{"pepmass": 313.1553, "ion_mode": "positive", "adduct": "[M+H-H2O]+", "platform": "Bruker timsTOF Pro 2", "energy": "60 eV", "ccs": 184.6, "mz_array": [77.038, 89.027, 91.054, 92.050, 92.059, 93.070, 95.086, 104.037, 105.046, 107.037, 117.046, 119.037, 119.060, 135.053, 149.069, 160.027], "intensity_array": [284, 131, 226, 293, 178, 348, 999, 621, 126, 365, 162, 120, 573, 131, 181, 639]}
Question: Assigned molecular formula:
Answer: C18H22N2O4
Question: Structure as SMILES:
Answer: COc1ccc(C#N)cc1NC(=O)CC1(C(=O)O)CCCCCC1
